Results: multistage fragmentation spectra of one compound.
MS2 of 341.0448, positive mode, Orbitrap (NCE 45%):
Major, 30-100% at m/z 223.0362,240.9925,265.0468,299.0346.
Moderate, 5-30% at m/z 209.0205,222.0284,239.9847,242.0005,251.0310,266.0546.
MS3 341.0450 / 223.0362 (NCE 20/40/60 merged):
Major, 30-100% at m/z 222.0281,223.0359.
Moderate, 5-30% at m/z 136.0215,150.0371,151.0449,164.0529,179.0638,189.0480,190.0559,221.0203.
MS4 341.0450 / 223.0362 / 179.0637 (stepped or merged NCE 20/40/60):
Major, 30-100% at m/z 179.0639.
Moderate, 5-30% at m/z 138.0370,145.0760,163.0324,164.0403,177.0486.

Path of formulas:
C14H17N2O2S3+, minus C4H6O2S gives C10H11N2S2+, minus CS gives C9H11N2S+
ADDUCT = [M+H]+
FORMULA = C14H16N2O2S3
SMILES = C(Sc1nc(SCC(C)=O)nc2sc(C)c(C)c12)C(C)=O
NAME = 1-({5,6-dimethyl-2-[(2-oxopropyl)sulfanyl]thieno[2,3-d]pyrimidin-4-yl}sulfanyl)acetone
